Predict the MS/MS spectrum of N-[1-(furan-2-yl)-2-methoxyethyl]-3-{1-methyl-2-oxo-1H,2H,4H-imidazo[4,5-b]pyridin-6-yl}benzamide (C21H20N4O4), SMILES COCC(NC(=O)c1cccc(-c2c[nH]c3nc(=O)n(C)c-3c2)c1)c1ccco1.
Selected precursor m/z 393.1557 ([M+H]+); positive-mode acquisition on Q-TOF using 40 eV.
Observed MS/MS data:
30-100% | 224.0825 [C13H10N3O+]; 225.0900; 252.0773 [C14H10N3O2+]
5-30% | 269.1044 [C14H13N4O2+]; 361.1313 [C20H17N4O3+]; 393.1564 [C21H21N4O4+]
0-5% | 96.0450 [C5H6NO+]; 125.0598 [C7H9O2+]
CCS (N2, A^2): 211.7
